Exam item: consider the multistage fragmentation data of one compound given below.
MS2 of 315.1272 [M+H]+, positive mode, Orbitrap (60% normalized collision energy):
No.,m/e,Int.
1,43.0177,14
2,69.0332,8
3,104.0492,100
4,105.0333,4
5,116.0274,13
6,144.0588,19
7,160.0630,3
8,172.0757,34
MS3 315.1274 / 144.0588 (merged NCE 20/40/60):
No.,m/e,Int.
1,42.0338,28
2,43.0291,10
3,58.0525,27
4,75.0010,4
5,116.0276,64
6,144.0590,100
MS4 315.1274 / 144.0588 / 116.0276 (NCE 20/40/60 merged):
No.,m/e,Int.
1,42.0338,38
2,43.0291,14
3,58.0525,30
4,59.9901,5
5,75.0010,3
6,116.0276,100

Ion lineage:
C16H19N4OS+, minus C11H9NO gives C5H10N3S+, minus C2H4 gives C3H6N3S+
Give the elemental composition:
C16H18N4OS
What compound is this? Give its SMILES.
CCn1c(C)nnc1SCc1nc(-c2ccccc2)oc1C
